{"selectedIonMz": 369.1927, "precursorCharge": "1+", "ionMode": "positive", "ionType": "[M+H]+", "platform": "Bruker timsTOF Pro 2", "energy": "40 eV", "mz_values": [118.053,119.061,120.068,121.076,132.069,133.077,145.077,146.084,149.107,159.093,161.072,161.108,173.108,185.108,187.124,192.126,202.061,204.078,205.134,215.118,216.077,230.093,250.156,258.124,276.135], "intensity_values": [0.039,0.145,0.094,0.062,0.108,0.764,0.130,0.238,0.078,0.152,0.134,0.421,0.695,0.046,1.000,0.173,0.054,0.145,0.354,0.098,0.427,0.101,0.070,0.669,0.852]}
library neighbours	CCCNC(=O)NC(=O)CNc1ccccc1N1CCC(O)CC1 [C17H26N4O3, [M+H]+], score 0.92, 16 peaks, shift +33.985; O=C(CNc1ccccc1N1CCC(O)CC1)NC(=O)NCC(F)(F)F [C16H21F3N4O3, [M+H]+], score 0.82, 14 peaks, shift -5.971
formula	C20H24N4O3
fragments	276.135 C14H18N3O3+, 258.124 C14H16N3O2+, 187.124 C12H15N2+, 173.108 C11H13N2+, 133.077 C8H9N2+
groups	amide; imide; alcohol; aniline nitrogen; urea; benzene ring; piperidine
smiles	O=C(CNc1ccccc1N1CCC(O)CC1)NC(=O)Nc1ccccc1
